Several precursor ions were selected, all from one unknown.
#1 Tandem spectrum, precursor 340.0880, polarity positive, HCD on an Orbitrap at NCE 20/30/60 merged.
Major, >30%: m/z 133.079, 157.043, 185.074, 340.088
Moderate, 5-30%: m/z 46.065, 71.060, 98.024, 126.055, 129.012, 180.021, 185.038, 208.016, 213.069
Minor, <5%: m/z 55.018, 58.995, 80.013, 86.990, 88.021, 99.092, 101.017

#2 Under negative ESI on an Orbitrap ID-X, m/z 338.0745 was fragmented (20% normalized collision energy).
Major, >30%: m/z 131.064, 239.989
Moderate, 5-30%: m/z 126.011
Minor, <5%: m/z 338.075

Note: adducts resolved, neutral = 339.0807 from 340.0880 as [M+H]+, 339.0818 from 338.0745 as [M-H]-.
- What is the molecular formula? C15H18ClN3O2S
- Assign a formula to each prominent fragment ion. from the [M+H]+ precursor, 213.069 C9H13N2O2S+; 185.074 C8H13N2OS+; 185.038 C7H9N2O2S+; 157.043 C6H9N2OS+; 133.079 C5H13N2S+
- Proposed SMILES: CCN=C1SC(C(=O)Nc2ccc(Cl)cc2)CC(=O)N1CC
